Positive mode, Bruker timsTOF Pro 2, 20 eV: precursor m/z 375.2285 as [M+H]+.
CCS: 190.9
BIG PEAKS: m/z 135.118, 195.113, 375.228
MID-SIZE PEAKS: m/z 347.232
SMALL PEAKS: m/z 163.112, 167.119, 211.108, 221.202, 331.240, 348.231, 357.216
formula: C21H30N2O4
smiles: O=C(O)C1(C(=O)N2CCN(C(=O)C34CC5CC(CC(C5)C3)C4)CC2)CCC1
name: 1-[4-(adamantane-1-carbonyl)piperazine-1-carbonyl]cyclobutane-1-carboxylic acid
